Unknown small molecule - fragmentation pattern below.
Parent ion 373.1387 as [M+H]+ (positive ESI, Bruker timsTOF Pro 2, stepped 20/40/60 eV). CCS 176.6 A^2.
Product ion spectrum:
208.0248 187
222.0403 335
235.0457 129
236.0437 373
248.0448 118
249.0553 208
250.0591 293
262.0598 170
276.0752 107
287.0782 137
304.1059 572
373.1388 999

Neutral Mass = 372.1310
Formula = C18H15F3N6
Rdbe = 13
Smiles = N#Cc1cnc2c(F)c(F)c(F)cc2c1N1CCC(Cn2ccnn2)CC1
